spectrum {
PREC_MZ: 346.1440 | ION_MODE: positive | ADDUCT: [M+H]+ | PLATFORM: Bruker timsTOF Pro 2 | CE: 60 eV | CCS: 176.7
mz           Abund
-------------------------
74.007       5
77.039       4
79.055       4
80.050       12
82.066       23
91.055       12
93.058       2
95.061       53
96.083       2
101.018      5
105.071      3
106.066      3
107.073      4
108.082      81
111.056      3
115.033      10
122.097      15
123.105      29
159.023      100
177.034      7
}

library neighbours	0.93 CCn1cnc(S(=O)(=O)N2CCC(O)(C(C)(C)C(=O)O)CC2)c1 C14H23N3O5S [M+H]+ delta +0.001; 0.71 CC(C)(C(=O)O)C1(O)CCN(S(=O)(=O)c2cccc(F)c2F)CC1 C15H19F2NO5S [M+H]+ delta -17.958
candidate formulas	C14H23N3O5S (+2.6 ppm), C9H21F2N7O3S (-7.9 ppm), C19H23NO3S (-9.1 ppm), C11H25Cl2N5O3 (+9.5 ppm); 65 CHNOPSFCl formulas within 10 ppm
formula	C14H23N3O5S
rdbe	5
smiles	Cc1nc(S(=O)(=O)N2CCC(O)(C(C)(C)C(=O)O)CC2)cn1C
